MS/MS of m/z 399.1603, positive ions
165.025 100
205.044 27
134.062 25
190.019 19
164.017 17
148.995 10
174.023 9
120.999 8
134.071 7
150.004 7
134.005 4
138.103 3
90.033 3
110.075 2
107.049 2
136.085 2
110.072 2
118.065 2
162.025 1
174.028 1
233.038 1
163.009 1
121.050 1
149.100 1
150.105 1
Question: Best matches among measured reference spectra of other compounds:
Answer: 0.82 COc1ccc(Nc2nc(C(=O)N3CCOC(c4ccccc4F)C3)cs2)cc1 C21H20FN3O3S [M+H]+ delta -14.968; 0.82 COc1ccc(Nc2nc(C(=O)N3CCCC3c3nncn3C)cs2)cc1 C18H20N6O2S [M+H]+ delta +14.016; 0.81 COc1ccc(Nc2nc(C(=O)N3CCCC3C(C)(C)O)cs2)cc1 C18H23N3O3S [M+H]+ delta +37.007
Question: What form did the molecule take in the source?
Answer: [M+H]+
Question: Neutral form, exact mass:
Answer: 398.1525
Question: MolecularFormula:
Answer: C19H22N6O2S
Question: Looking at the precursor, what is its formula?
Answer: C19H23N6O2S+
Question: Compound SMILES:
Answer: COc1ccc(Nc2nc(C(=O)N3CCCC(c4nncn4C)C3)cs2)cc1
Question: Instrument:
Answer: Bruker timsTOF Pro 2
Question: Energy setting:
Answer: 60 eV
Question: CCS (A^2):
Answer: 196.1
